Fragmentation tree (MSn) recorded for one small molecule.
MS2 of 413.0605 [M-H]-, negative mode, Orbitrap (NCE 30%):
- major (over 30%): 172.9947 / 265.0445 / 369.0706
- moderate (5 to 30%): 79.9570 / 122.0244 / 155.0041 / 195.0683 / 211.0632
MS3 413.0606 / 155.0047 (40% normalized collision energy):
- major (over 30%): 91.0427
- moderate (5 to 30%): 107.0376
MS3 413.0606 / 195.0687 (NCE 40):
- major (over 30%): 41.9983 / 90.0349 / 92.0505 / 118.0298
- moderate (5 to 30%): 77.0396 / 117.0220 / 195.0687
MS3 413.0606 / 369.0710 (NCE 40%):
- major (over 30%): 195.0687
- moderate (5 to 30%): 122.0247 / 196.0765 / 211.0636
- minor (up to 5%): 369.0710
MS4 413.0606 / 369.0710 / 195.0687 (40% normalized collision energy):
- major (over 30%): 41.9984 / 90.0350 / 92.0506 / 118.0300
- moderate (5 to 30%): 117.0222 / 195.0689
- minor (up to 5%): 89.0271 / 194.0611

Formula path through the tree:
C20H14FN2O5S-, minus C14H9FNO3 gives C6H5NO2S-
C20H14FN2O5S-, minus C7H5FNO4S gives C13H9NO-
C20H14FN2O5S-, minus CO2 gives C19H14FN2O3S-, minus C6H5FNO2S gives C13H9NO-
FORMULA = C20H15FN2O5S
SMILES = O=C(O)c1ccccc1C(=O)Nc1ccc(S(=O)(=O)Nc2ccc(F)cc2)cc1
